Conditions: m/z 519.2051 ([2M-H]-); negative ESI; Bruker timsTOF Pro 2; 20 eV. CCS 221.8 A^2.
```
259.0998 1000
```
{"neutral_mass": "260.1073", "formula": "C13H13FN4O"}
